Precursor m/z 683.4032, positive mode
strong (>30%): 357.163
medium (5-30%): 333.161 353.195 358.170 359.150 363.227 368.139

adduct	[2M+Na]+
formula	C18H26N4O2
instrument	Bruker timsTOF Pro 2
collision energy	20/40/60 eV combined
ccs	260.2
